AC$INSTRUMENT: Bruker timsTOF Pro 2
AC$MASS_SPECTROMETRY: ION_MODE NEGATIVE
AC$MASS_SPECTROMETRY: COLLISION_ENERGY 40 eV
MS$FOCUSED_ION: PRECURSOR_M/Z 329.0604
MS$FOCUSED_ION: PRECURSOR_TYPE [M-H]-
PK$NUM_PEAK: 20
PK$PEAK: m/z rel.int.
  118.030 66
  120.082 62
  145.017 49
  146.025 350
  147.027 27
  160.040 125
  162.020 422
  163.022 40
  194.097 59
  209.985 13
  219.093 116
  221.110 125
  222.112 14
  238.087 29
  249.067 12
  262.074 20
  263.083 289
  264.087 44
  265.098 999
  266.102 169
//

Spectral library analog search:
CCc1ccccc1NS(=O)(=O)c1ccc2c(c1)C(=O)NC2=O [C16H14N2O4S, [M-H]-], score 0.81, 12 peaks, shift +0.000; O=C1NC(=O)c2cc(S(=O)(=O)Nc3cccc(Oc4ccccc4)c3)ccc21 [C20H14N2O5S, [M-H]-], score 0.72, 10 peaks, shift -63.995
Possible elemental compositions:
C8H16ClFN6O3S (-0.1 ppm), C16H14N2O4S (+0.8 ppm), C13H21ClF2OS2 (-4.1 ppm), C17H15O5P (+6.0 ppm), C22H9F3 (+6.2 ppm); 92 CHNOPSFCl formulas within 10 ppm
Write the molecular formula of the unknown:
C16H14N2O4S
Which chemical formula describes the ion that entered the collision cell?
C16H13N2O4S-
Which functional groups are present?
imide; aniline nitrogen; sulfonamide; benzene ring
Predicted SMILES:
Cc1ccc(C)c(NS(=O)(=O)c2ccc3c(c2)C(=O)NC3=O)c1
Name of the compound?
N-(2,5-dimethylphenyl)-1,3-dioxo-2,3-dihydro-1H-isoindole-5-sulfonamide
